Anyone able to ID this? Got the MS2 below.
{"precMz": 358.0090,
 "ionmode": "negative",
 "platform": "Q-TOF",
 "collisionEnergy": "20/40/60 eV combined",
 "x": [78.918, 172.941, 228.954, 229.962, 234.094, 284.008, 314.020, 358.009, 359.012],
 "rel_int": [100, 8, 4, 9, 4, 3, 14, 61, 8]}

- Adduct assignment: [M-H]-
- Chemical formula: C14H15BrFNO4
- Which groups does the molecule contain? carboxylic acid; amide; benzene ring; aryl fluoride; aryl bromide
- Deduced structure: C1CC(N(CC(=O)O)C(=O)c2cc(F)cc(Br)c2)CCO1
